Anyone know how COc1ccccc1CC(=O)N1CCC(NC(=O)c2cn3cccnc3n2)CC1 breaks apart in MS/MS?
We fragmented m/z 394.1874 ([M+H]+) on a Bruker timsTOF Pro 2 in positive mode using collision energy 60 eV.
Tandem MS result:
TALL, 30-100%: m/z 91.0551,146.0355
MEDIUM, 5-30%: m/z 84.0809,93.0698,121.0655,163.0626
SHORT, 0-5%: m/z 118.0419,164.0456,164.0604,175.0620,229.1080
Collision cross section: 261.5
